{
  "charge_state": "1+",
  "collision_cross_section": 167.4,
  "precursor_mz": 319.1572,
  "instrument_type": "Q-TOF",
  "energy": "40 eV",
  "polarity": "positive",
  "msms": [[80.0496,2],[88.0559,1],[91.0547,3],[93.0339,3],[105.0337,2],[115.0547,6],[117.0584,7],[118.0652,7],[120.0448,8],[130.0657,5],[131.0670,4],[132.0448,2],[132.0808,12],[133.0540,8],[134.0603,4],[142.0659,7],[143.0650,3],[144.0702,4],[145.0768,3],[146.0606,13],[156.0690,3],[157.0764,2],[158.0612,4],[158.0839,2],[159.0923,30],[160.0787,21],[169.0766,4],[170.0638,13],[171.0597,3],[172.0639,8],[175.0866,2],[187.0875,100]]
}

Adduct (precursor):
[M+H]+
Formula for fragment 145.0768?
C6H10FN2O+
From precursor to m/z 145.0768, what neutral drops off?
C10H10N2O
What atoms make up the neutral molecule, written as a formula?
C16H19FN4O2
Best-matching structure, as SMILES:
COc1ccccc1-n1nccc1CN1CC(F)CC1C(N)=O
